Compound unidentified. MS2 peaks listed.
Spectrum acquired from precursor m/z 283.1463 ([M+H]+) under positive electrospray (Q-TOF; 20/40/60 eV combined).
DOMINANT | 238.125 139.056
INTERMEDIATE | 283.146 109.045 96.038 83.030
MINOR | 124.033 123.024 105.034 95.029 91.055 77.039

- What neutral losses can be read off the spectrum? CH3NO (formamide (or NH3 + CO)) to 238.125
- What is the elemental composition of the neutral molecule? C14H19FN2O3
- Canonical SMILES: COc1cccc(CN2CCOC(C)C2C(N)=O)c1F
